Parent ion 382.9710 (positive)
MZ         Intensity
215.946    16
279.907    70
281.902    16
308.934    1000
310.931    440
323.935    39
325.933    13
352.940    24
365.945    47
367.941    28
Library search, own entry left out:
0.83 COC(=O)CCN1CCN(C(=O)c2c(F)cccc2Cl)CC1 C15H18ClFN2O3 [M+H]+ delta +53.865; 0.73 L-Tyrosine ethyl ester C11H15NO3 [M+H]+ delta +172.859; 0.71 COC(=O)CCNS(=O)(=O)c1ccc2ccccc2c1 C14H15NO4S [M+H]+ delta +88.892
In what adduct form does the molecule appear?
[M+H]+
What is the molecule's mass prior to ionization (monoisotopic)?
381.9634
Determine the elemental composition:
C11H12BrFN2O5S
For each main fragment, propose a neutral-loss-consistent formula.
365.945 C11H10BrFNO5S+, 323.935 C9H8BrFNO4S+, 308.934 C8H7BrFN2O3S+, 279.907 C7H4BrFNO3S+
Structure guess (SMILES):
COC(=O)CCNS(=O)(=O)c1cc(C(N)=O)c(F)cc1Br
Identify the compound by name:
methyl 3-(2-bromo-5-carbamoyl-4-fluorobenzenesulfonamido)propanoate
Instrument:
Bruker timsTOF Pro 2
Which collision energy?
20 eV
Collision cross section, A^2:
165.2
